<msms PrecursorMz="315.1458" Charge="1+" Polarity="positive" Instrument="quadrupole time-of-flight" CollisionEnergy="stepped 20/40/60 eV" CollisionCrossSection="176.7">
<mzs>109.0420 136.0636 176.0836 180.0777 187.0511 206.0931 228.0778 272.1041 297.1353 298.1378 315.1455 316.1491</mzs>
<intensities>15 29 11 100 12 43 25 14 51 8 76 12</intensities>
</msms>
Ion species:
[M+H]+
Calc. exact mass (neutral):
314.1379
Best-matching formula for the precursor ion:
C16H19N4O3+
Major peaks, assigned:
297.1353 C16H17N4O2+; 272.1041 C14H14N3O3+; 206.0931 C10H12N3O2+; 180.0777 C8H10N3O2+; 109.0420 C5H5N2O+
Q: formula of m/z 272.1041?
C14H14N3O3+
Neutral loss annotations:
H2O (water) to 297.1353
Which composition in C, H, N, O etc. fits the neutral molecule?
C16H18N4O3
Equivalents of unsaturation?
10
Functional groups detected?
amide, phenol, methoxy, aniline nitrogen, benzene ring, piperazine, pyrimidine
Enter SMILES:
COc1cc(C(=O)N2CCN(c3ccccc3O)CC2)ncn1
